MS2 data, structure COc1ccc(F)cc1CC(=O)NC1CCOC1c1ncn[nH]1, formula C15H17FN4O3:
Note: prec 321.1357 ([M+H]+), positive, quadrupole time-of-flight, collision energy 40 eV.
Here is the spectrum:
peakList = [
    (86.060, 0.07, "C4H8NO+"),
    (109.046, 0.66, "C7H6F+"),
    (110.072, 0.26, "C5H8N3+"),
    (111.061, 0.14, "C7H8F+"),
    (120.056, 0.06),
    (125.083, 0.38, "C5H9N4+"),
    (137.083, 0.99, "C6H9N4+"),
    (138.067, 0.16, "C6H8N3O+"),
    (139.056, 1.00, "C8H8FO+"),
    (155.093, 0.60, "C6H11N4O+")
]
